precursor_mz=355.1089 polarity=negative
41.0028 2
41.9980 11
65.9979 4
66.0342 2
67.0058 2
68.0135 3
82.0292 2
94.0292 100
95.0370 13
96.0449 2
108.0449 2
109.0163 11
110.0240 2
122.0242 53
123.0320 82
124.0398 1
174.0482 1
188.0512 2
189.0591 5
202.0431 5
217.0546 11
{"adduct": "[M-H]-", "candidate_formulas": "C11H21FN4O6S (-1.1 ppm), C16H21ClF4O2 (-1.2 ppm), C19H17FN2O4 (-3.0 ppm), C13H22ClF5O3 (-4.5 ppm); 51 CHNOPSFCl formulas within 5 ppm", "formula": "C19H17FN2O4", "precursor_ion": "C19H16FN2O4-", "rdbe": "12", "groups": "amide, benzene ring, pyridine, furan, aryl fluoride", "smiles": "O=c1cc(C(=O)NCc2ccco2)n(C)cc1OCc1ccc(F)cc1", "instrument": "Orbitrap ID-X", "collision_energy": "60% (normalized)"}
